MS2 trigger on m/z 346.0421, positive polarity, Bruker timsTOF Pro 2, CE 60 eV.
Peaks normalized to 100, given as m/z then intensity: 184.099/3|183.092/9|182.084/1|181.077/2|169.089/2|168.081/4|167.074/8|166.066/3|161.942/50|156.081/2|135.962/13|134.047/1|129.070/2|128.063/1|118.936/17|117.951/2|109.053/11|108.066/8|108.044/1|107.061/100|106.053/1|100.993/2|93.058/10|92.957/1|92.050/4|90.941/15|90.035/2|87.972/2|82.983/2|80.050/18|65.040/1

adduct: [M+H]+
neutral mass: 345.0339
formula: C16H12ClN3O2S
rdbe: 12
smiles: O=C(Nc1ccc(Nc2ccccc2)cc1)c1snc(O)c1Cl
name: 4-chloro-3-hydroxy-N-[4-(phenylamino)phenyl]-1,2-thiazole-5-carboxamide
